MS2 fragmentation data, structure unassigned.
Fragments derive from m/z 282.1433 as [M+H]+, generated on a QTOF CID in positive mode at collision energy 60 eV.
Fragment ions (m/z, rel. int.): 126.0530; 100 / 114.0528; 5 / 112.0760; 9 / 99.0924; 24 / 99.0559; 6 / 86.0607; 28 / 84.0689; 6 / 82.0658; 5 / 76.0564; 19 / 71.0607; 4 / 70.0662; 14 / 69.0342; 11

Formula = C11H18F3N3O2
Smiles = CC1CC(=O)NCCN1CC(=O)N(C)CC(F)(F)F
